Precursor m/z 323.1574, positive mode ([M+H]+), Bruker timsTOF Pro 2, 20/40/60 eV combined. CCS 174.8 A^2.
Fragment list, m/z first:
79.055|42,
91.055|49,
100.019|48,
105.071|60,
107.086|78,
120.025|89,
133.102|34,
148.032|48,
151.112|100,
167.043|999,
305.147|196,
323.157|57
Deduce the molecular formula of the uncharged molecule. C17H20F2N2O2. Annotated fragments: 305.147 C17H19F2N2O+, 167.043 C8H5F2N2+. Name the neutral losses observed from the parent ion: H2O (water) to 305.147. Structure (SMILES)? N#Cc1cc(F)c(NCC2CCC3(CCOCC3)C2O)c(F)c1.
